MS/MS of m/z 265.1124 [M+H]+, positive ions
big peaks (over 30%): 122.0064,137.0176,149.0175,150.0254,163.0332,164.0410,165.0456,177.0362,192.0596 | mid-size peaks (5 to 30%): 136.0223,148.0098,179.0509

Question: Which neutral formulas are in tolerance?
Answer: C6H15F3N4O4 (+2.2 ppm), C12H16N4OS (+2.4 ppm), C7H11F3N8 (-2.9 ppm), C11H20O5S (+7.5 ppm), C13H17N2O2P (+8.9 ppm); 20 CHNOPSFCl formulas within 10 ppm
Question: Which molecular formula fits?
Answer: C12H16N4OS
Question: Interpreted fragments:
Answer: 192.0596 C9H10N3S+; 150.0254 C7H6N2S+; 149.0175 C7H5N2S+
Question: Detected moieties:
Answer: amide; thiophene; pyrimidine
Question: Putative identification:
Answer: 2-({6-ethylthieno[2,3-d]pyrimidin-4-yl}(methyl)amino)-N-methylacetamide
Question: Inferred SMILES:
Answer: CCc1cc2c(N(C)CC(=O)NC)ncnc2s1
Question: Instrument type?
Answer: Bruker timsTOF Pro 2
Question: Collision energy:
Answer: 60 eV
Question: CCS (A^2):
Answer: 159.3
